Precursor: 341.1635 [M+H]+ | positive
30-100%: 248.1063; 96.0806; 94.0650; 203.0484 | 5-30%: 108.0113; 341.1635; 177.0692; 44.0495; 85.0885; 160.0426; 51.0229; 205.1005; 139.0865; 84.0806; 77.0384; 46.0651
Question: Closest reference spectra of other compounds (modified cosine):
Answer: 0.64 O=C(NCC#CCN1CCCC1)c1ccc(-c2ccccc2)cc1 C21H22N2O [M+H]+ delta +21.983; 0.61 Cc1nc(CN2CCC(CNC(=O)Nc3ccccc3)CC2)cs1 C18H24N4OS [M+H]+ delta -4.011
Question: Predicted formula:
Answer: C15H24N4O3S
Question: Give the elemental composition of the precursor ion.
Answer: C15H25N4O3S+
Question: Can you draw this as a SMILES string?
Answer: CN(C)S(=O)(=O)N1CCC(CNC(=O)Nc2ccccc2)CC1
Question: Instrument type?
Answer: Orbitrap ID-X, MSn scans merged into one pseudo-MS2
Question: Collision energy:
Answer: stepped or merged NCE 15/20/40/60
